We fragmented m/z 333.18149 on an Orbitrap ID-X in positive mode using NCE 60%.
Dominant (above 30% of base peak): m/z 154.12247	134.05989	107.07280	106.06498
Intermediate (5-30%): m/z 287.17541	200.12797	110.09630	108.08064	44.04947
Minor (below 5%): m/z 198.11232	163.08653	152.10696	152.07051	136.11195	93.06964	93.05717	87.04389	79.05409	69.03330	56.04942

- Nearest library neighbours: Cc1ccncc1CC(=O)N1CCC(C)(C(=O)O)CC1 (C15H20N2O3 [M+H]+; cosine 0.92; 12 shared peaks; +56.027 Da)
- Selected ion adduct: [M+H]+
- Give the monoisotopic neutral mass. 332.1736
- What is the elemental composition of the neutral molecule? C18H24N2O4
- What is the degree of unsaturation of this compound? 8
- Translate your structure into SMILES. Cc1ccncc1CC(=O)N1CCC(C2CCC(C(=O)O)O2)CC1
